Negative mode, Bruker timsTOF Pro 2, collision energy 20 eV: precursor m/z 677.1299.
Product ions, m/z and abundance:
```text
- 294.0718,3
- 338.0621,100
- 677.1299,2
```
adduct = [2M-H]-
formula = C14H14FN3O4S
smiles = Cc1ccc(S(=O)(=O)N2CC(c3cc(C(=O)O)[nH]n3)C2)cc1F
name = 3-[1-(3-fluoro-4-methylbenzenesulfonyl)azetidin-3-yl]-1H-pyrazole-5-carboxylic acid
